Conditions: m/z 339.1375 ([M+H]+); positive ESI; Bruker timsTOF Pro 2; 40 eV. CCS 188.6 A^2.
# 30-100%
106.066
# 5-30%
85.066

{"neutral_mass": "338.1300", "formula": "C16H22N2O4S", "precursor_ion": "C16H23N2O4S+", "smiles": "C=CCNS(=O)(=O)Cc1ccc(NC(=O)C2CCOCC2)cc1"}
